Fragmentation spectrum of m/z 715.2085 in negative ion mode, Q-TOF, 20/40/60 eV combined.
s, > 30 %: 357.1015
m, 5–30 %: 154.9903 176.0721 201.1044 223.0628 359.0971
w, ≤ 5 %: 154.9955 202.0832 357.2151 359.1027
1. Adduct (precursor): [2M-H]-
2. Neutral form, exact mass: 358.1084
3. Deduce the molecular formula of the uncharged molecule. C19H19ClN2O3
4. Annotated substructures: amide, phenol, benzene ring, piperazine, aryl chloride
5. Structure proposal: Oc1cc(C)ccc1C(=O)N1CCN(C(=O)c2ccc(Cl)cc2)CC1
